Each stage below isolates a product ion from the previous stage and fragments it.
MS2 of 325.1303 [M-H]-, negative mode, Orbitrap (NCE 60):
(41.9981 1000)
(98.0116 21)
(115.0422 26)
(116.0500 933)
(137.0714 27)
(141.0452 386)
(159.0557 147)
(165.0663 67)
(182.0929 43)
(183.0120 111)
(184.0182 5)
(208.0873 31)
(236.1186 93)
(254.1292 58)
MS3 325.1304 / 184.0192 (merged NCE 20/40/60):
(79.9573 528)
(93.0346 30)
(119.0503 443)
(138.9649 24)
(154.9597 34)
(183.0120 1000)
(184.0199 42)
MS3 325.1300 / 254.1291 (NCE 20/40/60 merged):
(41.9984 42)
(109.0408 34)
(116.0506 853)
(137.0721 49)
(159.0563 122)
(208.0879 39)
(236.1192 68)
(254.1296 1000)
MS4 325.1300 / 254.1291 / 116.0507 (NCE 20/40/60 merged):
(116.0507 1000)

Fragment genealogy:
C17H17N4O3-, minus C2HNO2 gives C15H16N3O-, minus C7H10N2O gives C8H6N-
Which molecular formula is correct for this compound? C17H18N4O3
Structural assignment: O=C1NC(=O)C2(CCCCC2NC(=O)c2cc3ccccc3[nH]2)N1
